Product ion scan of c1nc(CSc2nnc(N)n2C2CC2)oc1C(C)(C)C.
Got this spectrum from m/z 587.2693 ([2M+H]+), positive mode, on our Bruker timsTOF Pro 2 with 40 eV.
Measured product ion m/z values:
96.080:0.08;138.093:0.27;139.089:0.03;294.138:1.00
